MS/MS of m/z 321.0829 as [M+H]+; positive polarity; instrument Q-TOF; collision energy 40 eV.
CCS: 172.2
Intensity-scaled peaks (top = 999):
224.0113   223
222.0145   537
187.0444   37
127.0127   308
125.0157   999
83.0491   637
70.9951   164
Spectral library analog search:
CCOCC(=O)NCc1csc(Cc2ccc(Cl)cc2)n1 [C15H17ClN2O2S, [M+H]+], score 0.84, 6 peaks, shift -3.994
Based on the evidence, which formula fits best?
C16H17ClN2OS
Fragmentation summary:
222.0145 C11H9ClNS+; 187.0444 C11H9NS+; 125.0157 C7H6Cl+; 83.0491 C5H7O+
Common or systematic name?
N-({2-[(4-chlorophenyl)methyl]-1,3-thiazol-4-yl}methyl)-1-methylcyclopropane-1-carboxamide
Proposed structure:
CC1(C(=O)NCc2csc(Cc3ccc(Cl)cc3)n2)CC1
